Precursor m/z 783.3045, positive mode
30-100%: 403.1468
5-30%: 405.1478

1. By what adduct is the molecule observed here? [2M+Na]+
2. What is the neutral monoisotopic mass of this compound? 380.1570
3. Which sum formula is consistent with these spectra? C19H25FN2O3S
4. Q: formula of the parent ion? C38H50F2N4NaO6S2+
5. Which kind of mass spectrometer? Bruker timsTOF Pro 2
6. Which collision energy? 20 eV
7. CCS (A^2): 265.9
